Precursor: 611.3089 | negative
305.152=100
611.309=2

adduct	[2M-H]-
formula	C16H22N2O4
instrument	Bruker timsTOF Pro 2
collision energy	20 eV
ccs	245.5
